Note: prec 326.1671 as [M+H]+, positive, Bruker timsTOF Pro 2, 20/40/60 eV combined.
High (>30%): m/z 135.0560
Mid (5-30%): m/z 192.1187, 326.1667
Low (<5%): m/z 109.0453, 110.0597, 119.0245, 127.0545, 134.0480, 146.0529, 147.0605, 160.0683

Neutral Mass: 325.1590
Formula: C19H20FN3O
Smiles: N(C(=O)N1CCC(=Cc2ccccc2F)CC1)c1ccnc(C)c1
